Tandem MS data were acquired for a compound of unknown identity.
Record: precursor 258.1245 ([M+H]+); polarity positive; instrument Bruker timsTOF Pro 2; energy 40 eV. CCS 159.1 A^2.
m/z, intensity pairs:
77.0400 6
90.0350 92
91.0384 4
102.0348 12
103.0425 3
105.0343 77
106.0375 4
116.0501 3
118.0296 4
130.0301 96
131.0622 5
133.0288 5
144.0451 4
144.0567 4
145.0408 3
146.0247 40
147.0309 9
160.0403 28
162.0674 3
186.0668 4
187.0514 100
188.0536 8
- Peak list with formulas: 187.0514 C10H7N2O2+, 131.0622 C8H7N2+, 130.0301 C8H4NO+, 118.0296 C7H4NO+, 105.0343 C7H5O+, 102.0348 C7H4N+, 90.0350 C6H4N+, 77.0400 C6H5+
- Anyone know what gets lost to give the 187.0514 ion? C4H9N
- Anyone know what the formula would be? C14H15N3O2
- Which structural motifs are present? amide, benzene ring
- Write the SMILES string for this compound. Cc1nnc(-c2ccccc2C(=O)NCC2CC2)o1
